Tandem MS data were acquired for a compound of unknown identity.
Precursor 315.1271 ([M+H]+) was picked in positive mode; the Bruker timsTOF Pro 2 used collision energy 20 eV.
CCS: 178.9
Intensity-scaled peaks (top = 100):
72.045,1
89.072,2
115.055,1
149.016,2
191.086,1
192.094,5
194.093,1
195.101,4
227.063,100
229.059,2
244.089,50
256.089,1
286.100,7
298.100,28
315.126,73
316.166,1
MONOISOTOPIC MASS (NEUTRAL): 314.1186
Ion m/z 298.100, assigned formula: C18H17ClNO+
Neutral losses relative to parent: H3N (ammonia) to 298.100
Composition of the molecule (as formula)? C18H19ClN2O
What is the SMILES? NCCC(=O)N1Cc2cc(Cl)ccc2CC1c1ccccc1
